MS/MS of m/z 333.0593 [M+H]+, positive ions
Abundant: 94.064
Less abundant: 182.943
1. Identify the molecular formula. C16H17BrN2O
2. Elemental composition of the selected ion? C16H18BrN2O+
3. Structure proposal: Cn1cccc1CN(C(=O)c1ccccc1Br)C1CC1
4. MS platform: Orbitrap ID-X
5. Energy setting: 60% (normalized)
